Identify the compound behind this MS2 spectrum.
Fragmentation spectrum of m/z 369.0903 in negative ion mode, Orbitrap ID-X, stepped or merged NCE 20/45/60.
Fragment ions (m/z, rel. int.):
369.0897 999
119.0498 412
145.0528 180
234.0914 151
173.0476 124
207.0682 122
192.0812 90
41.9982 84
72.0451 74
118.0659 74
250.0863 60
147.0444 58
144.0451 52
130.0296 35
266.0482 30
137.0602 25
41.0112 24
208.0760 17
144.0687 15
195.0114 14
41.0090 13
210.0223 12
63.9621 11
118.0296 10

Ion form [M-H]-; neutral M computed as 369.0903 + 1.0073 = 370.0976.
70 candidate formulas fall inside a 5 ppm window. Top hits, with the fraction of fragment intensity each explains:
C13H19N6O3PS -0.3 ppm, 98%
C14H19ClN6O2S -0.8 ppm, 98%
C12H15FN8O3S +1.1 ppm, 96%
C10H17F2N6O5P +2.6 ppm, 94%
C19H18N2O4S -3.1 ppm, 98%
Coverage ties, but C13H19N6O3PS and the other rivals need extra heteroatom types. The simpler C19H18N2O4S is right (-3.1 ppm; RDBE 12).
Proposed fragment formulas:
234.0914 C16H12NO-, loss of C3H5NO3S
192.0812 C14H10N-, loss of C5H7NO4S
145.0528 C9H7NO-, loss of C10H10NO3S
144.0451 C9H6NO-, loss of C10H11NO3S
118.0659 C8H8N-, loss of C11H9NO4S
72.0451 C3H6NO-, loss of C16H11NO3S
41.9982 CNO-, loss of C18H17NO3S; cyanate
Product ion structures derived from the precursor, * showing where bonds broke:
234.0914 *c1ccc(-c2c(-c3ccccc3)noc2C)cc1
145.0528 *c1onc(-c2ccccc2)c1*
144.0451 *c1onc(-c2ccccc2)c1*
72.0451 *NC(=O)CC
Pretty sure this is Parecoxib, C19H18N2O4S, SMILES CCC(=O)NS(=O)(=O)c1ccc(-c2c(-c3ccccc3)noc2C)cc1.
